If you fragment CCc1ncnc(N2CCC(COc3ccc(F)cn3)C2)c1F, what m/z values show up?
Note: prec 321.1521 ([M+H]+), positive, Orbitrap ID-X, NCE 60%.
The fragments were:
55.0542	9	C4H7+
67.0541	13	C5H7+
125.0510	11	C6H6FN2+
142.0776	7	C6H9FN3+
154.0775	100	C7H9FN3+
180.0934	41	C9H11FN3+
193.1012	6
208.1248	30	C11H15FN3+
